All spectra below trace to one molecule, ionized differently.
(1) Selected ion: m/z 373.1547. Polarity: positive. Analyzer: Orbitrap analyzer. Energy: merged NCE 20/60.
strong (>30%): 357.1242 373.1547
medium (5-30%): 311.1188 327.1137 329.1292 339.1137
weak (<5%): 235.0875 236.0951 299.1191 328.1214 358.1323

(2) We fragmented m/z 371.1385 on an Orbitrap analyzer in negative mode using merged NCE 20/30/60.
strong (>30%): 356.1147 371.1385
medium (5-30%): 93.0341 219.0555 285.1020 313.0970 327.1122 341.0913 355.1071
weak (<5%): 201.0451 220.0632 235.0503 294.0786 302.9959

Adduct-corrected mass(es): 372.1474 from 373.1547 as [M+H]+, 372.1458 from 371.1385 as [M-H]-.
From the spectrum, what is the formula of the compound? C23H20N2O3. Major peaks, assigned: from the [M+H]+ precursor, 357.1242 C22H17N2O3+; 339.1137 C22H15N2O2+; 329.1292 C21H17N2O2+; 327.1137 C21H15N2O2+; 311.1188 C21H15N2O+. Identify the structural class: Diphenylethers. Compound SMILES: COc1cc2nccc(Nc3cccc(Oc4ccccc4)c3)c2cc1OC.
